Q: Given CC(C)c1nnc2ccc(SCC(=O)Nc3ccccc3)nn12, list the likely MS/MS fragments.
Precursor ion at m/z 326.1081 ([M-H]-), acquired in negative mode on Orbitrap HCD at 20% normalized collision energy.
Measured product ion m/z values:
m/z 161.0819, 100; 176.0927, 6; 177.0767, 4; 193.0538, 49; 207.0693, 44; 252.1236, 46; 326.1058, 7.
